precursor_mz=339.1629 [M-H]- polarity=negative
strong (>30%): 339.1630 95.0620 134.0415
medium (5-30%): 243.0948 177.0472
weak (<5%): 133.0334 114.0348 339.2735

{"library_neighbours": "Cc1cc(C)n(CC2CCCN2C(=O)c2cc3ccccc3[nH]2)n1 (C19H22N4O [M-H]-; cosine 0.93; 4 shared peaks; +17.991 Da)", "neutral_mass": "340.1699", "formula": "C19H21FN4O", "rdbe": "11", "smiles": "Cc1cc(C)n(CC2CCCN2C(=O)c2cc3cc(F)ccc3[nH]2)n1", "instrument": "Bruker timsTOF Pro 2", "collision_energy": "stepped 20/40/60 eV", "ccs": "183.6"}
